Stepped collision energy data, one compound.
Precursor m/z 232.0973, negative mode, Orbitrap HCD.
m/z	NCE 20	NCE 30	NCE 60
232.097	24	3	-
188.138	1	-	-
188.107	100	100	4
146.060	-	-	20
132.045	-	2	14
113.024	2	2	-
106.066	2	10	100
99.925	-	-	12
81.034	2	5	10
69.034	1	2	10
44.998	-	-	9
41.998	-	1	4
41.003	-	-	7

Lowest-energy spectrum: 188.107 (C12H14NO-) on top. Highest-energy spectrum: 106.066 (C7H8N-) on top.
1. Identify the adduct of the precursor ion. [M-H]-
2. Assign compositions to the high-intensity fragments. 188.107 C12H14NO-; 146.060 C9H8NO-; 132.045 C8H6NO-; 106.066 C7H8N-; 69.034 C4H5O-
3. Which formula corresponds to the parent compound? C13H15NO3
4. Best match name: 1-(2-methylphenyl)-6-oxopiperidine-3-carboxylic acid
5. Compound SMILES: Cc1ccccc1N1CC(C(=O)O)CCC1=O
